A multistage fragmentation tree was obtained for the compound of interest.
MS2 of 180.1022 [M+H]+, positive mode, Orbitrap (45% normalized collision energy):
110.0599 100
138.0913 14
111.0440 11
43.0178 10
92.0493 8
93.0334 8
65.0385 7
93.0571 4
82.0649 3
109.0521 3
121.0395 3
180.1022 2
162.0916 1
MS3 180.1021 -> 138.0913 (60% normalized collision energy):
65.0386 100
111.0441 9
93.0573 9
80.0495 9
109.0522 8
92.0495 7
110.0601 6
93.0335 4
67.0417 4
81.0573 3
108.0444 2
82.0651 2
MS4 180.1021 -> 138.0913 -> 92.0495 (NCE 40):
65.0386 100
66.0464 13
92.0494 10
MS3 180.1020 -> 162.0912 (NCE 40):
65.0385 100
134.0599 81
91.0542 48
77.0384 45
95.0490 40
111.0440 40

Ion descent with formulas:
C10H14NO2+ -(C2H2O)-> C8H12NO+ -(C2H6O)-> C6H6N+
C10H14NO2+ -(H2O)-> C10H12NO+
Formula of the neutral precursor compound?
C10H13NO2
Predicted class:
Benzenoids > Benzene and substituted derivatives > Anilides
Name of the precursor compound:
phenacetin
Q: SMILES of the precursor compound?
c1cc(OCC)ccc1NC(C)=O
